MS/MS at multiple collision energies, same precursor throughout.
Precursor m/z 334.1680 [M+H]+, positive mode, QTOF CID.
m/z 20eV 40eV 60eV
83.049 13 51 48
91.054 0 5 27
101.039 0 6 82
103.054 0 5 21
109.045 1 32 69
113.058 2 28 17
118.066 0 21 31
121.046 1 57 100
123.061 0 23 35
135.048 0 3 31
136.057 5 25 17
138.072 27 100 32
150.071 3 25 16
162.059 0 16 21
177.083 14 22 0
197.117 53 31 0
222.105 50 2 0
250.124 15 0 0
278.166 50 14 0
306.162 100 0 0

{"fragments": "250.124 C14H17FNO2+; 150.071 C9H9FN+; 138.072 C8H9FN+; 136.057 C8H7FN+; 135.048 C8H6FN+; 123.061 C8H8F+; 121.046 C8H6F+; 113.058 C6H9O2+", "formula": "C16H20FN5O2", "smiles": "Cc1nnnn1C(Cc1cccc(F)c1)C(=O)NCC1CCOC1", "name": "3-(3-fluorophenyl)-2-(5-methyl-1H-1,2,3,4-tetrazol-1-yl)-N-[(oxolan-3-yl)methyl]propanamide"}
